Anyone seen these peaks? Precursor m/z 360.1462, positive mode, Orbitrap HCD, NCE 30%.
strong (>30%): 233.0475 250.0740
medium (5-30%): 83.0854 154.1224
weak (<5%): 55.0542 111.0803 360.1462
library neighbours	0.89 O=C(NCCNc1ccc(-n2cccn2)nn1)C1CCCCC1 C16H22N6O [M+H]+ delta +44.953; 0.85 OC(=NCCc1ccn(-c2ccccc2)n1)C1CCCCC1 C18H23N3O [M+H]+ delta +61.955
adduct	[M+H]+
neutral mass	359.1401
candidate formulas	C10H26N5O5PS (-0.8 ppm), C11H19FN9O2P (+1.6 ppm), C20H17N5O2 (+1.9 ppm), C19H22ClN3O2 (-3.1 ppm); 35 CHNOPSFCl formulas within 5 ppm
formula	C19H22ClN3O2
fragments	250.0740 C12H13ClN3O+; 233.0475 C12H10ClN2O+; 154.1224 C9H16NO+; 83.0854 C6H11+
groups	amide, benzene ring, aryl chloride
smiles	O=C(CC1CCCC1)NCCn1nc(-c2ccc(Cl)cc2)ccc1=O
